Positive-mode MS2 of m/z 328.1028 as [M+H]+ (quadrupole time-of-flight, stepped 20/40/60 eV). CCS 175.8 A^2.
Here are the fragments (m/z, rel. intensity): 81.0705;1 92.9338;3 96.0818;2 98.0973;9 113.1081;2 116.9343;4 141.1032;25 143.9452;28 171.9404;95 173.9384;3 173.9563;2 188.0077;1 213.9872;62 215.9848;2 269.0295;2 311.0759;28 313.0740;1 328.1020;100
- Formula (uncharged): C14H22BrN3O
- Proposed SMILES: CC(C)n1cc(Br)cc1C(=O)N1CCCCC1CN
